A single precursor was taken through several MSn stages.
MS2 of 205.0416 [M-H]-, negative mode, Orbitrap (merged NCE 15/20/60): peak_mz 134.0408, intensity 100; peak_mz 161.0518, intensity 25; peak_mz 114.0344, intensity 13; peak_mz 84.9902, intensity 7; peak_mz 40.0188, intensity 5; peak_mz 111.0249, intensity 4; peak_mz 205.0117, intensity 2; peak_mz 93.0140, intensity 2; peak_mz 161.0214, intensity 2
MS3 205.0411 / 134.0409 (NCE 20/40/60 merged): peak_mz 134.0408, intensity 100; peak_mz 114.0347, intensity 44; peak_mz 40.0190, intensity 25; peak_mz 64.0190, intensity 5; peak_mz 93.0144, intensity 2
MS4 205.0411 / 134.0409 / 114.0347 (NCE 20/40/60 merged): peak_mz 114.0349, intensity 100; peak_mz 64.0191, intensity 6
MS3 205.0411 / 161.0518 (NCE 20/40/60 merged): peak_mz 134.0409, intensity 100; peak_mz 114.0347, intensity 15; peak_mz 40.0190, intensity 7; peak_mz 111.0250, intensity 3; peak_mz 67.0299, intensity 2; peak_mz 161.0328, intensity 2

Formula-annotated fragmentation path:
C10H6FN2O2-, minus CO2 gives C9H6FN2-
What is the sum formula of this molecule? C10H7FN2O2
Compound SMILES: O=C(O)c1c(F)cccc1-n1cccn1
